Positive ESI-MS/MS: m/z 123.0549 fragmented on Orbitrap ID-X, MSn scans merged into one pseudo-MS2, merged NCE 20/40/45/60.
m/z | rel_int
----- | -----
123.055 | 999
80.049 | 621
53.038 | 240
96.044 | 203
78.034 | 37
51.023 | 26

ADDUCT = [M+H]+
FORMULA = C6H6N2O
CLASS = Pyridinecarboxylic acids and derivatives
SMILES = NC(=O)c1cccnc1
NAME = nicotinamide
REPORTED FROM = Homo sapiens, Crocus sativus, Mus musculus, Mallotus japonicus and others
